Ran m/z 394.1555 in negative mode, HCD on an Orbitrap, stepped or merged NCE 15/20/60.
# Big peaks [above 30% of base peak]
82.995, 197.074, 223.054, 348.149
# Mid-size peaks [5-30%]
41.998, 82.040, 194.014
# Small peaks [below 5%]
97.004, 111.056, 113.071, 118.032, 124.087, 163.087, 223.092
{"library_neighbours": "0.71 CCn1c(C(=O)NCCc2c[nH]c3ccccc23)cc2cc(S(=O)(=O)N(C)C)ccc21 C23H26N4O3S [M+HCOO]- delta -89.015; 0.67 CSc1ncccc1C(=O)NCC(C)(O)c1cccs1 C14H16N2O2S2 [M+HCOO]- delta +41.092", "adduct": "[M+HCOO]-", "formula": "C16H23N5O2S", "smiles": "CCCn1nccc1NC(=O)NC(CC)C(=O)NCc1cccs1"}
